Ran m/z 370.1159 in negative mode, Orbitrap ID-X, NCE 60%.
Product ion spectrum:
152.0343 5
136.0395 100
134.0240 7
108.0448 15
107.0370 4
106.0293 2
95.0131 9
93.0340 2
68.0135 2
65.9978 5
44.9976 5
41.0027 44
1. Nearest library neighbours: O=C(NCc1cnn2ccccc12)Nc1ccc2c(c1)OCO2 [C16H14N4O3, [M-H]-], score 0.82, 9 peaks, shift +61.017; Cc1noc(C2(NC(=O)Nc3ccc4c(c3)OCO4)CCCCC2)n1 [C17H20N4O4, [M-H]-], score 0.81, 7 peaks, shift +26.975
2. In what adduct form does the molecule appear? [M+HCOO]-
3. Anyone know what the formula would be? C16H15N5O3
4. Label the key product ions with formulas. 108.0448 C6H6NO-, 65.9978 C3NO-, 41.0027 C2HO-
5. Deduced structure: C(CNc1cnc2cnccn12)C(=O)Nc1ccc2c(c1)OCO2
6. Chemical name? N-(2H-1,3-BENZODIOXOL-5-YL)-3-({IMIDAZO[1,2-A]PYRAZIN-3-YL}AMINO)PROPANAMIDE
